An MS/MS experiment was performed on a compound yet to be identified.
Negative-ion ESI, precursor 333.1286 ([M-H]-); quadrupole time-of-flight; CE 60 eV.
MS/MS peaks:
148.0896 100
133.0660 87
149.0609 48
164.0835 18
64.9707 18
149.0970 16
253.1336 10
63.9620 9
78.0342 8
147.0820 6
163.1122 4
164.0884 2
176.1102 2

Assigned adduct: [M-H]-. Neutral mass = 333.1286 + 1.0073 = 334.1359 Da.
Of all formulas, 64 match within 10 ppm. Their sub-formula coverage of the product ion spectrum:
C14H23FN2O4S -1.1 ppm, 100%
C17H22N2O3S +2.3 ppm, 100%
C11H23N6O2PS +5.4 ppm, 100%
Tied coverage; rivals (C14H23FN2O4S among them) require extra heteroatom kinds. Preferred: C17H22N2O3S, +2.3 ppm, RDBE 8.
Product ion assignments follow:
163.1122 C11H15O-, loss of C6H6N2O2S
149.0970 C10H13O-, loss of C7H8N2O2S
148.0896 C10H12O-, loss of C7H9N2O2S
147.0820 C10H11O-, loss of C7H10N2O2S
78.0342 C5H4N-, loss of C12H17NO3S
64.9707 HO2S-, loss of C17H20N2O
63.9620 O2S-, loss of C17H21N2O
Cleavage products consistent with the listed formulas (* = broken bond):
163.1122 *c1cc(C(C)C)c(OC)cc1C
78.0342 *c1ccncc1
Conclusion: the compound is S(=O)(=O)(NCc1ccncc1)c1cc(C(C)C)c(OC)cc1C, formula C17H22N2O3S.
